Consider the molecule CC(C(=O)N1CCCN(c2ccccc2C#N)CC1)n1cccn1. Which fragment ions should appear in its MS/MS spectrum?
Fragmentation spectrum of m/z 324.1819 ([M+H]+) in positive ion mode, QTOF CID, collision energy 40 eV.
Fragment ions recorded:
ms2 <- data.frame(m_z = c(95.0607, 157.0762, 171.0920, 173.1078, 185.1079, 200.1183, 202.1341, 228.1503),
  I = c(100, 8, 7, 9, 44, 12, 12, 11))
CCS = 170.9
